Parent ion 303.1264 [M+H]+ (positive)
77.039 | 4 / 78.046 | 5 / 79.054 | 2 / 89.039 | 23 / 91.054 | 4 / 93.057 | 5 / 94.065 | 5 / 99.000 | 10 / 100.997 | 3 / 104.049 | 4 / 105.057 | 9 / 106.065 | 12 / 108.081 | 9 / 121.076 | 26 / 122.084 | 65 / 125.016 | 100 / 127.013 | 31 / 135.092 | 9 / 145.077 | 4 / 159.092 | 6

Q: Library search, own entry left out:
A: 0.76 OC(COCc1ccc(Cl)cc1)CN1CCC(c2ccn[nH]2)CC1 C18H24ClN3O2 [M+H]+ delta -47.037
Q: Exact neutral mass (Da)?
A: 302.1186
Q: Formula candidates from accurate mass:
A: C17H19ClN2O (+1.8 ppm), C7H20ClFN8S (-4.3 ppm), C12H16F6N2 (-8.8 ppm), C11H24Cl2N2O3 (+9.0 ppm); 44 CHNOPSFCl formulas within 10 ppm
Q: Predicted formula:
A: C17H19ClN2O
Q: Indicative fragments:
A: 125.016 = chlorobenzyl
Q: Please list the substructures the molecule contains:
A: amide, aniline nitrogen, benzene ring, aryl chloride
Q: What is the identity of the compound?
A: 2-(4-chlorophenyl)-N-[2-(ethylamino)-4-methylphenyl]acetamide
Q: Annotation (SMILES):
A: CCNc1cc(C)ccc1NC(=O)Cc1ccc(Cl)cc1
Q: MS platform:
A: Bruker timsTOF Pro 2
Q: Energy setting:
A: 60 eV
Q: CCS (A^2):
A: 173.8
